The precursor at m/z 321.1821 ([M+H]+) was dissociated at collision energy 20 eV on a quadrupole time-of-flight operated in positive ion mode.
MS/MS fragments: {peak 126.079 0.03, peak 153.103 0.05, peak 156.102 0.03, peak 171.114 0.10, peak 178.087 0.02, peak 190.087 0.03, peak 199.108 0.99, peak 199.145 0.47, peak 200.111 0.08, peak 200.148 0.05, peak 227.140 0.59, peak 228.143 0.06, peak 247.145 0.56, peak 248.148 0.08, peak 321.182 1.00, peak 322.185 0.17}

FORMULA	C17H24N2O4
SMILES	CCOC(=O)C(C)N1CCCN(C(=O)Oc2ccccc2)CC1
